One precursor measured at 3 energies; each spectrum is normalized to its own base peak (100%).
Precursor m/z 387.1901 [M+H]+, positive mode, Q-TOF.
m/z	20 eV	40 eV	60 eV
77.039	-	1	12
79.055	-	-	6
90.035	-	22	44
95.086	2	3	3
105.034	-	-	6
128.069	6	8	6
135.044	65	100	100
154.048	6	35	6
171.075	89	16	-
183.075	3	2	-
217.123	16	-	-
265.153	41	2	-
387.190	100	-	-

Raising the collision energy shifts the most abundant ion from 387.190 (C19H26F3N2O3+) to 135.044 (C8H7O2+).
FORMULA	C19H25F3N2O3
SMILES	CN(CCC(F)(F)F)C(=O)NCC1(c2ccc3c(c2)OCO3)CCCCC1
